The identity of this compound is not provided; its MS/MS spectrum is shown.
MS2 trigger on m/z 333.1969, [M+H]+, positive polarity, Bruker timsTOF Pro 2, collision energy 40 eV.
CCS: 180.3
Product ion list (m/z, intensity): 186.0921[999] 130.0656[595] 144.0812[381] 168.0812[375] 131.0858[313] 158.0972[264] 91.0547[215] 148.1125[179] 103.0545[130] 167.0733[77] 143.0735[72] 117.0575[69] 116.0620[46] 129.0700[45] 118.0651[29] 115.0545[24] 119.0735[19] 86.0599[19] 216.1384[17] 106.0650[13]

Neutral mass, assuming [M+H]+: 333.1969 - 1.0073 = 332.1896 Da.
Candidate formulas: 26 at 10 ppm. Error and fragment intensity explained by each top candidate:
C19H25FN2O2 -1.2 ppm, 93%
C10H27F2N6O2P -1.5 ppm, 69%
C22H24N2O +2.3 ppm, 93%
C19H28N2OS -7.9 ppm, 93%
Result: C22H24N2O (+2.3 ppm, RDBE 12). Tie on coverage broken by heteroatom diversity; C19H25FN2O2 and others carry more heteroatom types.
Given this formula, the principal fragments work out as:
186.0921 C12H12NO+, loss of C10H13N
168.0812 C12H10N+, loss of C10H15NO
144.0812 C10H10N+, loss of C12H15NO
131.0858 C10H11+, loss of C12H14N2O
130.0656 C9H8N+, loss of C13H17NO; indolylmethyl (quinolinium)
What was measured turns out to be O=C(CCCc1c[nH]c2ccccc12)NCC1(c2ccccc2)CC1, i.e. C22H24N2O.
